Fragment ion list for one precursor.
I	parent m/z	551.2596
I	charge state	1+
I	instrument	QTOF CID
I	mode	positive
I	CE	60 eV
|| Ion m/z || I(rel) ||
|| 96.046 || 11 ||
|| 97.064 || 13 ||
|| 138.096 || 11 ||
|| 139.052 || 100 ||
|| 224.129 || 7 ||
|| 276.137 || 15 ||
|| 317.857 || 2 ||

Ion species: [2M+H]+. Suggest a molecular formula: C14H17N3O3. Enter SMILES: O=C(NC(C)(C)c1c(C)noc1C)c1cncc(O)c1.
